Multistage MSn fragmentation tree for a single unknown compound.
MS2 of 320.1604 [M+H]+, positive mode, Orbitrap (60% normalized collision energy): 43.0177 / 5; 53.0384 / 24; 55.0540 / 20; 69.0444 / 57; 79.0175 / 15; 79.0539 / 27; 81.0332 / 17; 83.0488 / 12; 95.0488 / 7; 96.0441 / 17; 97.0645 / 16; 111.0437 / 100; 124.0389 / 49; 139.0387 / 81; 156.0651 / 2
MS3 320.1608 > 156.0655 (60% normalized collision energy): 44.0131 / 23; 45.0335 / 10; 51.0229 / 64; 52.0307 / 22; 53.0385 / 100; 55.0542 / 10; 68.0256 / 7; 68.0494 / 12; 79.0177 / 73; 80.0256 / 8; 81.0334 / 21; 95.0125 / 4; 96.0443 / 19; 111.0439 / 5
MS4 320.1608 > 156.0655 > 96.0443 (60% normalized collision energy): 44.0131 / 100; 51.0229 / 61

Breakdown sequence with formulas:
C16H22N3O4+ -(C9H12N2O)-> C7H10NO3+ -(C2H4O2)-> C5H6NO+
- Identify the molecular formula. C16H21N3O4
- Give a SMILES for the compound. COCc1ccc(C(=O)NC2CC(Cn3ccnc3)CC2O)o1
